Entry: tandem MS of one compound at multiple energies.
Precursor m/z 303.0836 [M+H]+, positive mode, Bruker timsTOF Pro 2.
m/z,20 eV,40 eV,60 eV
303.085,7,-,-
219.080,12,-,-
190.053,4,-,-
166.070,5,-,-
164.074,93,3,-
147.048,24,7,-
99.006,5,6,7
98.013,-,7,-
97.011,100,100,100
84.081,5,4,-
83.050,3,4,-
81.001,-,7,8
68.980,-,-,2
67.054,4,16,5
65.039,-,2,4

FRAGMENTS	219.080 C8H15N2O3S+; 164.074 C6H14NO2S+; 147.048 C6H11O2S+; 97.011 C5H5S+; 67.054 C5H7+
FORMULA	C12H18N2O3S2
SMILES	CS(=O)(=O)CC1(CNC(=O)NCc2cccs2)CC1
